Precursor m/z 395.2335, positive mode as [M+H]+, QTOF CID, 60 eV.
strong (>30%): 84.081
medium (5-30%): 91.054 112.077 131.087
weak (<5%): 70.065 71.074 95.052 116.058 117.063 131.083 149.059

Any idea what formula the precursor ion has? C24H31N2O3+
Peak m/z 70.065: C4H8N+
Structurally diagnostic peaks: 91.054 = benzyl/tropylium; 70.065 = pyrrolinium (proline/pyrrolidine immonium)
Anyone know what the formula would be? C24H30N2O3
Molecular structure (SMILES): COc1cc(CNC2CCCc3ccccc32)ccc1OCC(=O)N1CCCC1
What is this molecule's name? 2-(2-methoxy-4-{[(1,2,3,4-tetrahydronaphthalen-1-yl)amino]methyl}phenoxy)-1-(pyrrolidin-1-yl)ethan-1-one
